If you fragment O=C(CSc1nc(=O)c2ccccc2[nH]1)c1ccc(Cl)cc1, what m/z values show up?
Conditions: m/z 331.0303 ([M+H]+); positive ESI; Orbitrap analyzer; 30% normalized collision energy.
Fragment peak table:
MZ: 125.015 138.994 145.039 153.010 313.020 331.030
norm. int.: 0.18 1.00 0.11 0.05 0.70 0.24
